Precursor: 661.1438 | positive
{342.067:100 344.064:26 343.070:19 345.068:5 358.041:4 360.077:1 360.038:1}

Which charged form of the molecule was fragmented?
[2M+Na]+
What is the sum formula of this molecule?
C17H15ClFNO2
Instrument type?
Bruker timsTOF Pro 2
Which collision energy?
20 eV
CCS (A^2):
232.9
